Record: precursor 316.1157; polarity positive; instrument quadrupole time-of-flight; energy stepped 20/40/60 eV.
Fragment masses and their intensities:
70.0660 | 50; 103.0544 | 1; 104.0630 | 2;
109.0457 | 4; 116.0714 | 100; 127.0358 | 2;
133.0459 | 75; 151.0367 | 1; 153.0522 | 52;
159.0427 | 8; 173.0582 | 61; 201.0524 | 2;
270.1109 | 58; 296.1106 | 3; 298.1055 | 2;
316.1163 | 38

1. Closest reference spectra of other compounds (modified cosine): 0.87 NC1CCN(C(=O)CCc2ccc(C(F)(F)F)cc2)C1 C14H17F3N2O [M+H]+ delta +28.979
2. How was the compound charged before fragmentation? [M+H]+
3. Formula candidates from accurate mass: C15H16F3NO3 (+0.6 ppm), C11H26NO3PS2 (-2.4 ppm), C10H17ClF3N5O (+3.3 ppm); 47 CHNOPSFCl formulas within 10 ppm
4. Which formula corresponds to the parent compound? C15H16F3NO3
5. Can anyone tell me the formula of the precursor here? C15H17F3NO3+
6. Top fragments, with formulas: 270.1109 C14H15F3NO+, 173.0582 C9H8F3+, 116.0714 C5H10NO2+
7. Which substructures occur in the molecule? carboxylic acid; amide; benzene ring; pyrrolidine; trifluoromethyl
8. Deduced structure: O=C(O)C1CCCN1C(=O)CCc1ccc(C(F)(F)F)cc1
